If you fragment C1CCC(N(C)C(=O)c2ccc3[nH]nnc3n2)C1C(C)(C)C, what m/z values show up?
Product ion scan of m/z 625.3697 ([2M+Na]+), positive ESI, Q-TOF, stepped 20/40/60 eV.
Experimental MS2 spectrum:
- 324.1791 1.00
- 178.0732 0.33
- 296.1737 0.07
- 160.0628 0.04
- 119.0245 0.03
